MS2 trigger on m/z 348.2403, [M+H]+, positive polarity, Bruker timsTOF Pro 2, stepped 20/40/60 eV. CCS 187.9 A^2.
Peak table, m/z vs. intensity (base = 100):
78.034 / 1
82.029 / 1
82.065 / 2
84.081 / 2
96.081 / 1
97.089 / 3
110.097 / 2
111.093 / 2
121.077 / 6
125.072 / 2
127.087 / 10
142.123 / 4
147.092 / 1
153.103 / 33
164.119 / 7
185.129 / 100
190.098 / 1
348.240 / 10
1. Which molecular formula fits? C18H29N5O2
2. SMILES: COCCN1CCCC1CNC(=O)N1CCN(c2ccccn2)CC1
